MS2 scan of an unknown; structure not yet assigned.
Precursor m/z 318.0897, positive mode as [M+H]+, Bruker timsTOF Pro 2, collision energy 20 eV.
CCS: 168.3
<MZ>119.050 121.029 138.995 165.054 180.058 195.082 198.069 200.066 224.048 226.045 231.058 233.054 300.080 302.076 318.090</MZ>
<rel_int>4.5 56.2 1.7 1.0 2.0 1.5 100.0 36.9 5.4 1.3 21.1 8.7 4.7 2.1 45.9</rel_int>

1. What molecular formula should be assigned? C17H16ClNO3
2. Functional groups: amide; phenol; benzene ring; morpholine; aryl chloride
3. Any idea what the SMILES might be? O=C(c1ccccc1O)N1CCOC(c2ccccc2Cl)C1
